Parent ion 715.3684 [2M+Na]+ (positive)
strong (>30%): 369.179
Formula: C19H26N2O4
Precursor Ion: C38H52N4NaO8+
Instrument: Bruker timsTOF Pro 2
Collision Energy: 40 eV
Ccs: 254.6
